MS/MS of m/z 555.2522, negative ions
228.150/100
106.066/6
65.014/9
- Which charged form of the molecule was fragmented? [M-H]-
- Possible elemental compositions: C20H39Cl2F5N8 (0.0 ppm), C24H43Cl2FN4O5 (0.0 ppm), C31H33FN6O3 (-0.6 ppm), C28H34F2N6O4 (-2.7 ppm), C23H34F2N8O6 (+4.6 ppm); 194 CHNOPSFCl formulas within 5 ppm
- Determine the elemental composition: C31H33FN6O3
- Label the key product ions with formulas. 228.150 C14H18N3-, 106.066 C7H8N-
- Which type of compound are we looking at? Pyrazoles
- Please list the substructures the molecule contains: alcohol; urea; benzene ring; pyrazole; aryl fluoride
- Top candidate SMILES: Cc1ccc(-n2nc(C(C)(C)C)cc2NC(=O)NCc2cc(F)ccc2Oc2ccc3c(cnn3CCO)c2)cc1
- Molecule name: Pexmetinib
- MS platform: Orbitrap ID-X
- Energy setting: 60% (normalized)
